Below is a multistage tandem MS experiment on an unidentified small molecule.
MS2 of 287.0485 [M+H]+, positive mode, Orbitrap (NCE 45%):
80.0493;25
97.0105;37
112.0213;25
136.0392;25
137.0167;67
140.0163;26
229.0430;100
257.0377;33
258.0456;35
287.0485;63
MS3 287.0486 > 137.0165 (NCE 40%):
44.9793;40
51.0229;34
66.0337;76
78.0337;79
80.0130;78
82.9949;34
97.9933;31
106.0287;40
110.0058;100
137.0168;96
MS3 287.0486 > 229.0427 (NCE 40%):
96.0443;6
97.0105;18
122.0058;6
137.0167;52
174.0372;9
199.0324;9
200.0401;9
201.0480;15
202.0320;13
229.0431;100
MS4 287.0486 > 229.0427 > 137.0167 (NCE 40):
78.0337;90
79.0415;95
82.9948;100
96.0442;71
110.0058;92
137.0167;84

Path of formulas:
C14H11N2O3S+ -(C8H6O3)-> C6H5N2S+
C14H11N2O3S+ -(C2H2O2)-> C12H9N2OS+ -(C6H4O)-> C6H5N2S+
formula: C14H10N2O3S
smiles: c1cc(-c2csc(Nc3ccc4c(c3)OCO4)n2)co1
